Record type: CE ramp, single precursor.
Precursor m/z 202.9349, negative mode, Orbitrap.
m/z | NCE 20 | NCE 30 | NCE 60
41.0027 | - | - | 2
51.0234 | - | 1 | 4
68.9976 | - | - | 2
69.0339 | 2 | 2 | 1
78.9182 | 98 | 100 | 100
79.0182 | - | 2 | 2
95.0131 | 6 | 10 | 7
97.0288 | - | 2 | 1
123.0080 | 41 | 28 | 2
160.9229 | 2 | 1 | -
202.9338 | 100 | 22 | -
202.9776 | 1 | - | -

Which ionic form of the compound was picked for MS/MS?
[M-H]-
Which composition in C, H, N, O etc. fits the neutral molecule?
C6H5BrO3
Which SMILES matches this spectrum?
Oc1cc(O)c(Br)c(O)c1
Known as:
2-bromobenzene-1,3,5-triol
